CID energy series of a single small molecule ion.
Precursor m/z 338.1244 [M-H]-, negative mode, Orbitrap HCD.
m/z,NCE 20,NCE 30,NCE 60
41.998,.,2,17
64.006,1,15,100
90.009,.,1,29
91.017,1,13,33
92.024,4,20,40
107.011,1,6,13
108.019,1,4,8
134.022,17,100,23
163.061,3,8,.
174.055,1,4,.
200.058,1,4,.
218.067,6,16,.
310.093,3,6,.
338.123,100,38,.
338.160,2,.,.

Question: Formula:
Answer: C17H17N5O3
Question: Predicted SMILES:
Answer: CCOc1nccn2c(CNC(=O)c3ccc(C(C)=O)cc3)nnc12
